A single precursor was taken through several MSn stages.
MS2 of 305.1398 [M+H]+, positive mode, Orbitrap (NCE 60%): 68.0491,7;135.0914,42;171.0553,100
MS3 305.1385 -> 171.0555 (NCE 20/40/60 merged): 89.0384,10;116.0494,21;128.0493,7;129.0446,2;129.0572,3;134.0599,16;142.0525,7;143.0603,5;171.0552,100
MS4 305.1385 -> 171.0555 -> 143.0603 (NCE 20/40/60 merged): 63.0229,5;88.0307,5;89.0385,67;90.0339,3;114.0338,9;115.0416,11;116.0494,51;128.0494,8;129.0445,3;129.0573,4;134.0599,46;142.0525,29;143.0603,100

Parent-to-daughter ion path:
C18H17N4O+ -(C8H10N2)-> C10H7N2O+ -(CO)-> C9H7N2+
Formula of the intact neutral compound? C18H16N4O
Compound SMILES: Cc1cc(C(=O)Nc2cccc3ncccc23)nc(C2CC2)n1
